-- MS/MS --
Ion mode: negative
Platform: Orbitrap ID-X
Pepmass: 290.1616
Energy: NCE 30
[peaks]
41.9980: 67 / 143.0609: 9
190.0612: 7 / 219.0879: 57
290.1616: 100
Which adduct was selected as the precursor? [M-H]-
Candidate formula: C14H21N5O2
Proposed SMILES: CN(C)C(=O)c1cc(NC(=O)N2CC(N(C)C)C2)ccn1
